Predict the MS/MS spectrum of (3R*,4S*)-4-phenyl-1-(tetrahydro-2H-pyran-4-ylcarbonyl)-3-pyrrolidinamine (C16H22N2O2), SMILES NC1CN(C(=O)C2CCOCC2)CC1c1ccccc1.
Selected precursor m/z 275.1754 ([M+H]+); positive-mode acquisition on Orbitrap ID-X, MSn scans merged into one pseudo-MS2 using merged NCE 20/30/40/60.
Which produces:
	43.018; 63 <C2H3O+>
	55.054; 32 <C4H7+>
	57.070; 101 <C4H9+>
	67.054; 147 <C5H7+>
	68.049; 39 <C4H6N+>
	78.046; 54 <C6H6+>
	85.065; 210 <C5H9O+>
	91.054; 151 <C7H7+>
	95.049; 53 <C6H7O+>
	102.046; 90 <C8H6+>
	103.054; 54 <C8H7+>
	115.054; 62 <C9H7+>
	117.070; 73 <C9H9+>
	127.054; 40 <C10H7+>
	128.062; 534 <C10H8+>
	129.070; 501 <C10H9+>
	145.065; 51 <C10H9O+>
	146.096; 999 <C10H12N+>
	163.123; 386 <C10H15N2+>
	275.175; 769 <C16H23N2O2+>
